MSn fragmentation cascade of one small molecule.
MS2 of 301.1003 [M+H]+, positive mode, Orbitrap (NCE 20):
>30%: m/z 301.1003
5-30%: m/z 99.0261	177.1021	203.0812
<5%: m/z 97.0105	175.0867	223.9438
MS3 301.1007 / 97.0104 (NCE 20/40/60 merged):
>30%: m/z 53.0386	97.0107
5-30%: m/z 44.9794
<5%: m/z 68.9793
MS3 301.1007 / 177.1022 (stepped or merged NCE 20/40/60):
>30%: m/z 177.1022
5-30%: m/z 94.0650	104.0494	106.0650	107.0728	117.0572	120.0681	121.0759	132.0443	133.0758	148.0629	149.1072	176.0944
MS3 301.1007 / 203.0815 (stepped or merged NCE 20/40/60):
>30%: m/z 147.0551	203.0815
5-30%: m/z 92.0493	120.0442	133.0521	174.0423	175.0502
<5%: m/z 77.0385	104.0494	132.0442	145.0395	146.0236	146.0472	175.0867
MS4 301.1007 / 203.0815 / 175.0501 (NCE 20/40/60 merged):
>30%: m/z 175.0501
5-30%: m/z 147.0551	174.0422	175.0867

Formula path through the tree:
C16H17N2O2S+, minus C11H12N2O2 gives C5H5S+
C16H17N2O2S+, minus C6H4OS gives C10H13N2O+
C16H17N2O2S+, minus C5H6S gives C11H11N2O2+, minus C2H4 gives C9H7N2O2+
Formula	C16H16N2O2S
Smiles	CCN1C(=O)Cc2cc(NC(=O)Cc3cccs3)ccc21
